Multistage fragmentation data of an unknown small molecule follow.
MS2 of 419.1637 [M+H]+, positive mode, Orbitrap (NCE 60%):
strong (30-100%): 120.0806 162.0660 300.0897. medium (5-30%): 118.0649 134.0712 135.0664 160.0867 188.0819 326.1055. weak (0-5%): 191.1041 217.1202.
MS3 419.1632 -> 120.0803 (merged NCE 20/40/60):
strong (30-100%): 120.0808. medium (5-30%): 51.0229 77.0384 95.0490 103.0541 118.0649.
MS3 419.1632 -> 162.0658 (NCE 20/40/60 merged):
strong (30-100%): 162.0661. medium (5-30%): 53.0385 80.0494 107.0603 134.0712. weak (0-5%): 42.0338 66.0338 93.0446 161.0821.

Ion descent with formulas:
C24H24ClN4O+ -(C16H14ClN3O)-> C8H10N+
C24H24ClN4O+ -(C16H16ClN)-> C8H8N3O+
Question: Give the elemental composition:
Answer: C24H23ClN4O
Question: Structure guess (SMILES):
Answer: O=C1CC(c2cccc(Cl)c2)Cc2nc(N3CCN(c4ccccc4)CC3)ncc21
